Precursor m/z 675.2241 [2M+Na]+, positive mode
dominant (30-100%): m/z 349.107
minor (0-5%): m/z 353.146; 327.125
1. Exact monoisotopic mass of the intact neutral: 326.1179
2. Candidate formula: C17H15FN4O2
3. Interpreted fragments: 349.107 C17H15FN4NaO2+
4. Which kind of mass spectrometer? Bruker timsTOF Pro 2
5. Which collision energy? stepped 20/40/60 eV
6. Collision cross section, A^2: 246.1
